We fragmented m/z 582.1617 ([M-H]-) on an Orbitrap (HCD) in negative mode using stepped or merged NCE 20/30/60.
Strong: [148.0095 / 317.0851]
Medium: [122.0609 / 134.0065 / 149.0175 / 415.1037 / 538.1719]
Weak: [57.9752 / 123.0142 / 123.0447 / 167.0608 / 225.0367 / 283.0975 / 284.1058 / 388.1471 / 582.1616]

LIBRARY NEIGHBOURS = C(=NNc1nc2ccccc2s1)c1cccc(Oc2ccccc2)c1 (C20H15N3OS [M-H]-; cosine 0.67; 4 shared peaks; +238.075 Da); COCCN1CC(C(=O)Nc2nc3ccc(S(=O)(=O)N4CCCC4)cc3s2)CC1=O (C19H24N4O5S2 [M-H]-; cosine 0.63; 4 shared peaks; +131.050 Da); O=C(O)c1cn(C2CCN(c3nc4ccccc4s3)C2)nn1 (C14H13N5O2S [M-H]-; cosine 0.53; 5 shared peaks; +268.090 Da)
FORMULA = C31H29N5O3S2
NEUTRAL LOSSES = CO2 (carbon dioxide) to 538.1719
SMILES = NCc1ccc(OCCCc2sc(-c3ccc4c(c3)C(=NNc3nc5ccccc5s3)CCC4)nc2C(=O)O)cc1
